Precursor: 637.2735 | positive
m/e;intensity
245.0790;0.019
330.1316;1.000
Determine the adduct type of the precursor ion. [2M+Na]+. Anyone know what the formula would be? C16H21NO5. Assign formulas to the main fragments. 330.1316 C16H21NNaO5+. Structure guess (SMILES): CN(CCC(=O)O)C(=O)CCc1ccc2c(c1)OCCCO2. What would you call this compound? 3-[3-(3,4-dihydro-2H-1,5-benzodioxepin-7-yl)-N-methylpropanamido]propanoic acid. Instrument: Bruker timsTOF Pro 2. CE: 20/40/60 eV combined. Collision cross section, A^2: 231.7.
